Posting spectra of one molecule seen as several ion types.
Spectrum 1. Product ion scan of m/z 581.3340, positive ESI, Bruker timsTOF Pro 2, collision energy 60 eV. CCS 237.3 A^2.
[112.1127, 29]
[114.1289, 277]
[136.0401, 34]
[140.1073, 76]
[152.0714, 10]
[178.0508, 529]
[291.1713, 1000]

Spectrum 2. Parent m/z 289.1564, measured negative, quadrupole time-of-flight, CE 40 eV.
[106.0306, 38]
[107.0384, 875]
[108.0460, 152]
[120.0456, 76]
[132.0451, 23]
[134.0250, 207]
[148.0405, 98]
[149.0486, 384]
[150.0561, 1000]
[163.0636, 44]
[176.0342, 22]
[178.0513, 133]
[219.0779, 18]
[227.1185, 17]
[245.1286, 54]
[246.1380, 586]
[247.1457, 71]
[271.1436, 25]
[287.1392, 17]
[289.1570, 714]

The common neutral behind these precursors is 290.1634 from 581.3340 as [2M+H]+, 290.1637 from 289.1564 as [M-H]-.
Question: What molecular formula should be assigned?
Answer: C16H22N2O3
Question: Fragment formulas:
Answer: from the [M-H]- precursor, 246.1380 C14H18N2O2-; 150.0561 C8H8NO2-; 149.0486 C8H7NO2-; 134.0250 C7H4NO2-; 107.0384 C6H5NO-
Question: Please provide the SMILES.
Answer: N1(C(=O)c2cc(NC(C)=O)ccc2O)CCCCCCC1
